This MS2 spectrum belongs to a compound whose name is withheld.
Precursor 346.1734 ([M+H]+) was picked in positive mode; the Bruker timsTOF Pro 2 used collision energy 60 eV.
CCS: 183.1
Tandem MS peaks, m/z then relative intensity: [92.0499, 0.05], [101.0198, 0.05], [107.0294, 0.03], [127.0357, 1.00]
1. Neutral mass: 345.1653
2. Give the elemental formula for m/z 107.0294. C7H4F+
3. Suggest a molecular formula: C19H21F2N3O
4. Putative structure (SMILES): c1cc(F)c(F)cc1CN1CCC(NC(=O)c2cccc(C)n2)CC1
